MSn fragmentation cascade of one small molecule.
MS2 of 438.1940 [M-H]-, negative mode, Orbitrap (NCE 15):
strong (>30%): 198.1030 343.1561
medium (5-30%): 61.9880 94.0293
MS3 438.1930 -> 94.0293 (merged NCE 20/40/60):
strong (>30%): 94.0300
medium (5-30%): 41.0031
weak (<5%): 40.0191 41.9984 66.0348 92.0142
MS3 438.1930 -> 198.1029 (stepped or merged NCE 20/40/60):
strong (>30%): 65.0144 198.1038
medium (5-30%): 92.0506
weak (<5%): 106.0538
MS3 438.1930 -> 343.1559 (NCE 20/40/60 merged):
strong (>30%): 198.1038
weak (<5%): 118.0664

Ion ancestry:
C26H24N5O2- -(C21H20N4O)-> C5H4NO-
C26H24N5O2- -(C14H12N2O2)-> C12H12N3-
C26H24N5O2- -(C5H5NO)-> C21H19N4O-
1. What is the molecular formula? C26H25N5O2
2. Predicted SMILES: O=C(Nc1cc(C2CC2)nn1-c1ccccc1)NC(Cn1ccccc1=O)c1ccccc1
